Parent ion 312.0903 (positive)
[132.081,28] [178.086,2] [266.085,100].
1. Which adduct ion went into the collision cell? [M+H]+
2. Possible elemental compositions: C12H11F2N5O3 (+0.1 ppm), C14H17NO5S (+0.9 ppm), C10H11ClFN9 (+6.5 ppm), C18H9N5O (+7.4 ppm); 54 CHNOPSFCl formulas within 10 ppm
3. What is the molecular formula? C14H17NO5S
4. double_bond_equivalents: 7
5. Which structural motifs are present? carboxylic acid; amide; sulfone; benzene ring
6. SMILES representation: CC(C(=O)N1CCc2ccccc2C1C(=O)O)S(C)(=O)=O
7. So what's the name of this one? 2-(2-methanesulfonylpropanoyl)-1,2,3,4-tetrahydroisoquinoline-1-carboxylic acid
8. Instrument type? Bruker timsTOF Pro 2
9. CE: 20 eV
10. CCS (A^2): 165.5
